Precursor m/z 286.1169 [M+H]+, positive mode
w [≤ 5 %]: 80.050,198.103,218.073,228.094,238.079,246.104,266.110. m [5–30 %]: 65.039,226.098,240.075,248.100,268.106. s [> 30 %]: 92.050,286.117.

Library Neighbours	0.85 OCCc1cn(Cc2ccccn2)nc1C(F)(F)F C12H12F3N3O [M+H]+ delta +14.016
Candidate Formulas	C8H20FN5OS2 (+1.0 ppm), C13H14F3N3O (+2.5 ppm), C8H15N9OS (-8.4 ppm), C10H18F3N3OS (-9.3 ppm); 29 CHNOPSFCl formulas within 10 ppm
Formula	C13H14F3N3O
Fragments	268.106 C13H13F3N3+, 248.100 C13H12F2N3+, 246.104 C13H13FN3O+, 240.075 C11H9F3N3+, 226.098 C13H12N3O+, 92.050 C6H6N+
Rdbe	7
Smiles	OCCCc1cn(Cc2ccccn2)nc1C(F)(F)F
Instrument	Bruker timsTOF Pro 2
Collision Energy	stepped 20/40/60 eV
Ccs	159.5
